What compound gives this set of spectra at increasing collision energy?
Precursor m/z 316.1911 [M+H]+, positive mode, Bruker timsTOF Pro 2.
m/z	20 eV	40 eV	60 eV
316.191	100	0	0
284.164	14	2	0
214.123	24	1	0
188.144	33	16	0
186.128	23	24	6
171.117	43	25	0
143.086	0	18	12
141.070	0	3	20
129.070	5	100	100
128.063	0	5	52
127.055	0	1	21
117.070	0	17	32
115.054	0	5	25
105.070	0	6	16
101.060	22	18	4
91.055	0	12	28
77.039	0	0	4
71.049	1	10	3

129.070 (C10H9+) becomes the base peak at high energy, while 316.191 (C19H26NO3+) holds that role at low energy.
FRAGMENTS	284.164 C18H22NO2+; 214.123 C14H16NO+; 188.144 C13H18N+; 186.128 C13H16N+; 171.117 C13H15+; 143.086 C11H11+; 141.070 C11H9+; 129.070 C10H9+
FORMULA	C19H25NO3
SMILES	COC1(C(=O)N2Cc3ccccc3C3(CCCC3)C2)CCOC1
